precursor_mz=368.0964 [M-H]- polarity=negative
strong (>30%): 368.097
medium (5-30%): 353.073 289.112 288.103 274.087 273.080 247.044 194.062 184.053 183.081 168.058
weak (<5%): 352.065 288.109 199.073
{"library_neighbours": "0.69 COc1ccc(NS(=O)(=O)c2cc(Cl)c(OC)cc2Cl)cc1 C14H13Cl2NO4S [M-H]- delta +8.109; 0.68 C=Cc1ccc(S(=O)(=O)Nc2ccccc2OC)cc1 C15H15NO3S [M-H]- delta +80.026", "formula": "C20H19NO4S", "precursor_ion": "C20H18NO4S-", "groups": "methoxy; aniline nitrogen; sulfonamide; benzene ring", "smiles": "COc1ccc(-c2ccc(S(=O)(=O)Nc3ccccc3OC)cc2)cc1", "name": "4'-methoxy-N-(2-methoxyphenyl)-[1,1'-biphenyl]-4-sulfonamide", "instrument": "Bruker timsTOF Pro 2", "collision_energy": "20/40/60 eV combined", "ccs": "194.4"}
